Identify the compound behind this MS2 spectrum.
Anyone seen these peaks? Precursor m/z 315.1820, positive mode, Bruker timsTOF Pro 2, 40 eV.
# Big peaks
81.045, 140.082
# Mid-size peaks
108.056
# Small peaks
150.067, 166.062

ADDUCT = [M+H]+
NEUTRAL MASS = 314.1743
PRECURSOR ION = C17H23N4O2+
FRAGMENTS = 166.062 C7H8N3O2+; 140.082 C6H10N3O+; 108.056 C5H6N3+; 81.045 C4H5N2+
FORMULA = C17H22N4O2
RDBE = 9
GROUPS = methoxy; urea; benzene ring; pyrimidine
SMILES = COCc1cc(NC(=O)NC(C)CCc2ccccc2)ncn1
